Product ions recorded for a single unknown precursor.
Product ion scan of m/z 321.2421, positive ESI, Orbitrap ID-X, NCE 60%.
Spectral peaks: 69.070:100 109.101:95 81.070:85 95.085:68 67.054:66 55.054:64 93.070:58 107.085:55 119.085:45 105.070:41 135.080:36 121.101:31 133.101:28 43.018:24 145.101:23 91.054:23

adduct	[M+H]+
formula	C20H32O3
rdbe	5
smiles	C1CCC(C)(C)C2CC(=O)C(C)=C(CCC(C)CC(=O)O)C12C
